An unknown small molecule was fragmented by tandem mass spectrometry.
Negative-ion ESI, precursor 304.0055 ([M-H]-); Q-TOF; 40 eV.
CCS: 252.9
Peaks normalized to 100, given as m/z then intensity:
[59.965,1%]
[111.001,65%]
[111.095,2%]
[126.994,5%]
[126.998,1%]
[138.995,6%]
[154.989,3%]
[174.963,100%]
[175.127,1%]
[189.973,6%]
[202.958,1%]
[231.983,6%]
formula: C11H12ClNO5S
smiles: O=C(O)c1ccc(S(=O)(=O)N2CCC2CO)cc1Cl
